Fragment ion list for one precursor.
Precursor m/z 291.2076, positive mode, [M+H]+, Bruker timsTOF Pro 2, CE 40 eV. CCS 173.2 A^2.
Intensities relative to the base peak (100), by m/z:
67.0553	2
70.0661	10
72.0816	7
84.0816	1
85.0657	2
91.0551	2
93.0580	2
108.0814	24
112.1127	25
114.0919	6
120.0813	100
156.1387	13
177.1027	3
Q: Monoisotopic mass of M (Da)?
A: 290.1994
Q: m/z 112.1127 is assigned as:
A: C7H14N+
Q: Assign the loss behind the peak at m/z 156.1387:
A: C8H9NO
Q: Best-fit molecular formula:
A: C17H26N2O2
Q: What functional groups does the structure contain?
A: amide; tertiary amine; benzene ring
Q: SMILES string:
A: CC(C)N(CC(=O)Nc1ccc(C)cc1)C1CCOCC1
